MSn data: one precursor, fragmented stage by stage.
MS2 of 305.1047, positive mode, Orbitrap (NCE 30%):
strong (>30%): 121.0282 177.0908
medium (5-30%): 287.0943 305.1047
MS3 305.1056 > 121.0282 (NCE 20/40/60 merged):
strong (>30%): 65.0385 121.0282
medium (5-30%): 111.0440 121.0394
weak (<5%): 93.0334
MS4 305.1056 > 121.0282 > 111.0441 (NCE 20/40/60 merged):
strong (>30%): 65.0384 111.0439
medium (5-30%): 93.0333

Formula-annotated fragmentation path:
C16H18ClN2O2+ -(C9H13ClN2)-> C7H5O2+
{"adduct": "[M+H]+", "formula": "C16H17ClN2O2", "smiles": "CCCCOc1ccc(C(=O)Nc2ccc(Cl)cn2)cc1", "name": "4-butoxy-N-(5-chloropyridin-2-yl)benzamide"}
